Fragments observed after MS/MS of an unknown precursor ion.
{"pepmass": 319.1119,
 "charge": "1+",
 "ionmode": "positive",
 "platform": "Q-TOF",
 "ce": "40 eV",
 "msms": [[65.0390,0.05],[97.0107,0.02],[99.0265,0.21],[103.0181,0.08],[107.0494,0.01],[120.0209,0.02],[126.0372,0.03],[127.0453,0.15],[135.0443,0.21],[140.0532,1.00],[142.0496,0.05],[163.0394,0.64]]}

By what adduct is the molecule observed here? [M+H]+. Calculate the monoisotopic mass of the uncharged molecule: 318.1038. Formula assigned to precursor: C16H19N2O3S+. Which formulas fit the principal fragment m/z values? 163.0394 C9H7O3+; 140.0532 C7H10NS+; 135.0443 C8H7O2+; 127.0453 C6H9NS+; 126.0372 C6H8NS+; 103.0181 C7H3O+. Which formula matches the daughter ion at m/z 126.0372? C6H8NS+. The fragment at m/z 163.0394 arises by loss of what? C7H12N2S. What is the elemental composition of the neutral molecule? C16H18N2O3S. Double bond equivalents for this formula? 9. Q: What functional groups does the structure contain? ester, amide, methoxy, benzene ring, thiazole. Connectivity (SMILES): COC(=O)c1ccc(C(=O)NCCc2sc(C)nc2C)cc1.
